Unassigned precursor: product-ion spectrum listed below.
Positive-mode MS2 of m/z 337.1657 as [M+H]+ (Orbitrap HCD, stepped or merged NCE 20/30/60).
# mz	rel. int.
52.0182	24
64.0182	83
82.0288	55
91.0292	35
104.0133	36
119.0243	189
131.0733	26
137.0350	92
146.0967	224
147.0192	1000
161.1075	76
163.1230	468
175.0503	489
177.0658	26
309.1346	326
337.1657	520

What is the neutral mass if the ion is [M+H]+? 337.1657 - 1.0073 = 336.1584 Da.
With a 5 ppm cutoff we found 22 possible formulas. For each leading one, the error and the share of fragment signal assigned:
C19H20N4O2 -0.6 ppm, 100%
C16H24ClF3N2 +1.2 ppm, 77%
C11H22ClFN8O -1.5 ppm, 82%
C12H20N10S -2.6 ppm, 72%
C16H21FN4O3 -4.0 ppm, 90%
In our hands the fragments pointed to C19H20N4O2: -0.6 ppm, RDBE 12.
Candidate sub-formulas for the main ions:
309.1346 C17H17N4O2+, loss of ethylene (C2H4)
175.0503 C9H7N2O2+, loss of C10H14N2
163.1230 C10H15N2+, loss of C9H6N2O2
147.0192 C7H3N2O2+, loss of C12H18N2
146.0967 C10H12N+, loss of C9H9N3O2
Which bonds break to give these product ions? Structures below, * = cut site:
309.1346 *c1noc2ncc(C(=O)N3CCC(c4ccccn4)CC3)cc12
175.0503 *C(=O)c1cnc2onc(CC)c2c1
163.1230 *N1CCC(c2ccccn2)CC1
147.0192 *C(=O)c1cnc2onc(*)c2c1
Structure: CCc1noc2ncc(C(=O)N3CCC(c4ccccn4)CC3)cc12 (C19H20N4O2).
